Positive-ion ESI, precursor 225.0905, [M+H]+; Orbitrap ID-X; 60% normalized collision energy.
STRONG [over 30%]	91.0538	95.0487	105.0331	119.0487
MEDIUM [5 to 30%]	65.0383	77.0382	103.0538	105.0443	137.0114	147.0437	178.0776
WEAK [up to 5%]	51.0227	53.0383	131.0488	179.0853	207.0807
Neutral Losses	C6H6 (benzene) to 147.0437
Formula	C15H12O2
Name	4-Hydroxychalcone
Smiles	O=C(C=Cc1ccc(O)cc1)c1ccccc1
